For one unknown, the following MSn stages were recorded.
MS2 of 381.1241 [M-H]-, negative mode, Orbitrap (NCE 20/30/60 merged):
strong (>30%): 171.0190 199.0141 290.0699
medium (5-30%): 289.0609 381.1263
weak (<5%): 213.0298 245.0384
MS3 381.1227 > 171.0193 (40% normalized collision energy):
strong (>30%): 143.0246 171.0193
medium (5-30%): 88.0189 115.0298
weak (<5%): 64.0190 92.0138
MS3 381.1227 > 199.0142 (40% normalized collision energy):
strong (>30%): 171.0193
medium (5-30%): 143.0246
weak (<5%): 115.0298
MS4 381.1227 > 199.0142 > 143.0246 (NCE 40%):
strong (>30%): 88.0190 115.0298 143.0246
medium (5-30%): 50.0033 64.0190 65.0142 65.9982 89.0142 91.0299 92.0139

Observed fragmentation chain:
C24H17N2O3- -(C15H14O)-> C9H3N2O2-
C24H17N2O3- -(C14H14)-> C10H3N2O3- -(C2O2)-> C8H3N2O-
FORMULA	C24H18N2O3
NAME	6,7-bis(benzyloxy)-4-oxo-1,4-dihydroquinoline-3-carbonitrile
SMILES	N#Cc1c[nH]c2cc(OCc3ccccc3)c(OCc3ccccc3)cc2c1=O
